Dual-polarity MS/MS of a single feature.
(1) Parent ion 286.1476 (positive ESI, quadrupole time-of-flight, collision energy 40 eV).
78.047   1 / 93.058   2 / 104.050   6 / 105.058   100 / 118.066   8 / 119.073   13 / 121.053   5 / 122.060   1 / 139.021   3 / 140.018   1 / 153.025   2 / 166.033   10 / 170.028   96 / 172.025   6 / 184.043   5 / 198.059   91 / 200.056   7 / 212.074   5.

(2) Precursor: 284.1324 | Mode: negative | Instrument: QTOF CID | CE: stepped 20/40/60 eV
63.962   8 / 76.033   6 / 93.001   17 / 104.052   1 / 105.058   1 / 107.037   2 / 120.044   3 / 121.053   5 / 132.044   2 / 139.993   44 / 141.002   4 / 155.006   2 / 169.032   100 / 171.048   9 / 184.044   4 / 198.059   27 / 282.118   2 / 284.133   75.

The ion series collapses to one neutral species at 285.1403 from 286.1476 as [M+H]+; 285.1397 from 284.1324 as [M-H]-.
1. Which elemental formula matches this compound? C14H23NO3S
2. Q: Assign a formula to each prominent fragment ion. from the [M+H]+ precursor, 198.059 C9H12NO2S+; 170.028 C7H8NO2S+; 166.033 C8H8NOS+; 119.073 C8H9N+; 105.058 C7H7N+
3. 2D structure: CCS(=O)(=O)c1ccc(NCC(O)C(C)(C)C)cc1
